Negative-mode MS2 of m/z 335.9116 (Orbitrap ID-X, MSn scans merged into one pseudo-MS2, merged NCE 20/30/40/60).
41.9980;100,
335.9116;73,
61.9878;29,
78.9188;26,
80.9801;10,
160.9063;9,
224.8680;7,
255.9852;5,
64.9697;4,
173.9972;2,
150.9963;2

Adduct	[M-H]-
Formula	C8H8BrN3O3S2
Smiles	Cc1noc(CNS(=O)(=O)c2ccc(Br)s2)n1
